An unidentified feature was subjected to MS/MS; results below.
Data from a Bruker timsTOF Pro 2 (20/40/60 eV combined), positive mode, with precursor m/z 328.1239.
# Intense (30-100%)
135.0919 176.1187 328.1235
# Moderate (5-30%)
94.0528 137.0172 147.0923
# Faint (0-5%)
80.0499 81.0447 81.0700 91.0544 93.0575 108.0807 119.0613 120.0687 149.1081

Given [M+H]+, one obtains M = 328.1239 - 1.0073 = 327.1166 Da.
Note: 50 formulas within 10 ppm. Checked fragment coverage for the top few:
C14H22N3O2PS -1.3 ppm, 100%
C16H17N5OS +3.8 ppm, 99%
C13H21N5OS2 -6.5 ppm, 99%
Product-ion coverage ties C16H17N5OS with C14H22N3O2PS; formula assigned as C16H17N5OS (+3.8 ppm, RDBE 11).
Explaining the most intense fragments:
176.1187 C10H14N3+, loss of C6H4N2OS
147.0923 C9H11N2+, loss of C7H7N3OS
137.0172 C6H5N2S+, loss of C10H13N3O
135.0919 C8H11N2+, loss of C8H7N3OS
94.0528 C5H6N2+, loss of C11H12N3OS
The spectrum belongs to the C16H17N5OS compound c1cc(-c2noc(CN3CCc4c(ncn4C4CC4)C3)n2)cs1.
